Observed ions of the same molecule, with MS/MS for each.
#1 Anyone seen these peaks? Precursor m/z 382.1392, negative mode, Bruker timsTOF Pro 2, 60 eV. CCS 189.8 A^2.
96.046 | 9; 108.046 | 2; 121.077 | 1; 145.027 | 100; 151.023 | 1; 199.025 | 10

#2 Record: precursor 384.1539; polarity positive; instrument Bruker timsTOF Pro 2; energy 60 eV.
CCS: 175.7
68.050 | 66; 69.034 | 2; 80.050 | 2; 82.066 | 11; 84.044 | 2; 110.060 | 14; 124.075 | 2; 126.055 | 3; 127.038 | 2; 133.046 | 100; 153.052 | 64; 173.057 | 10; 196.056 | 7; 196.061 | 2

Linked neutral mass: 383.1465 from 382.1392 as [M-H]-, 383.1466 from 384.1539 as [M+H]+
Formula:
C18H20F3N3O3
Assign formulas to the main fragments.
from the [M+H]+ precursor, 196.056 C10H8F2NO+, 173.057 C9H8F3+, 110.060 C6H8NO+, 82.066 C5H8N+, 68.050 C4H6N+
Best-matching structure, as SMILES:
CC(NC(=O)C(=O)N(C)Cc1c(C)noc1C)c1cccc(C(F)(F)F)c1
Exam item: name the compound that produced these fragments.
N-[(3,5-dimethyl-1,2-oxazol-4-yl)methyl]-N-methyl-N'-{1-[3-(trifluoromethyl)phenyl]ethyl}ethanediamide
